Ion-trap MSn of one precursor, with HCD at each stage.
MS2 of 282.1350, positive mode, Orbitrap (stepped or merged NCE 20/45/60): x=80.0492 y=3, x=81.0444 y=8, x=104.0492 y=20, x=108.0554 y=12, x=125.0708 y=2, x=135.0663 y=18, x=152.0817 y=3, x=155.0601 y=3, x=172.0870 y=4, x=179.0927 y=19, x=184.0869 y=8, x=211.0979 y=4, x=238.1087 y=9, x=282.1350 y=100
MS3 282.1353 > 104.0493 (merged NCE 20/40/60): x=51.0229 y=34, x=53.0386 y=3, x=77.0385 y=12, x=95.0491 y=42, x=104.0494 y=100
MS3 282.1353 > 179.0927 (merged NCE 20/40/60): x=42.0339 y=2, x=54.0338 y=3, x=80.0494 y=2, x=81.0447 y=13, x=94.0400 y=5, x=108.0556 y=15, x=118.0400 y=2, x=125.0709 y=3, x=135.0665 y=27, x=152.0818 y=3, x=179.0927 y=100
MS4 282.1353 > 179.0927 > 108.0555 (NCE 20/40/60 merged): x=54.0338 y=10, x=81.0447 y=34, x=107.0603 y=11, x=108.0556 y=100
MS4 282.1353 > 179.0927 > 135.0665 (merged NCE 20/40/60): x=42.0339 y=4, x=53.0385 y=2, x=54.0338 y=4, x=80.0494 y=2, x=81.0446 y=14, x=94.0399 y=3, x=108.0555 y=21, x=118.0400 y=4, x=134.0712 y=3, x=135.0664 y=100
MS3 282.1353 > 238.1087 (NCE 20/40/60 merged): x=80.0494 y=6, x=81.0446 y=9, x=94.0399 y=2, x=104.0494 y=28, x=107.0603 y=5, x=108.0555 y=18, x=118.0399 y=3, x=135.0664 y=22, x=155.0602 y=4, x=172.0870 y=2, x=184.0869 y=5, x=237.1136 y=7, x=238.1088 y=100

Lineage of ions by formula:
C15H16N5O+ -(C2H4O)-> C13H12N5+
Precursor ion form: [M+H]+. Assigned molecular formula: C15H15N5O. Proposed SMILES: OCCn1cc(Nc2ccnc(-c3ccccc3)n2)cn1.
